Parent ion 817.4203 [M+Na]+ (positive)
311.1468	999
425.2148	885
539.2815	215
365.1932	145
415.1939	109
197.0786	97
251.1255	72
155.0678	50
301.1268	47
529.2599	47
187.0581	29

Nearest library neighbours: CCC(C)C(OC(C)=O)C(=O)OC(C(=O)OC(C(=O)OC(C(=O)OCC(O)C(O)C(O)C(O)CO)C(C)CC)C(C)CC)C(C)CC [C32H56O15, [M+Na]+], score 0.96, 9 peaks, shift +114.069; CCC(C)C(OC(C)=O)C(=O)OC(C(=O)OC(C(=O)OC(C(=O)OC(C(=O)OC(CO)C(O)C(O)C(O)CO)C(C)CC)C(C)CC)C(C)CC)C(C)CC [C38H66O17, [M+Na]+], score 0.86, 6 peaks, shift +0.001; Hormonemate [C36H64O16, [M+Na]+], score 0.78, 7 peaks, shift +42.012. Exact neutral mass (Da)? 794.4300. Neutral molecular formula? C38H66O17. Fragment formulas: 539.2815 C26H44NaO10+, 425.2148 C20H34NaO8+, 415.1939 C18H32NaO9+, 365.1932 C18H30NaO6+, 311.1468 C14H24NaO6+. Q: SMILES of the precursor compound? CCC(C)C(OC(C)=O)C(=O)OC(C(=O)OC(C(=O)OC(C(=O)OC(C(=O)OCC(O)C(O)C(O)C(O)CO)C(C)CC)C(C)CC)C(C)CC)C(C)CC. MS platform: Orbitrap ID-X. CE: NCE 45%.
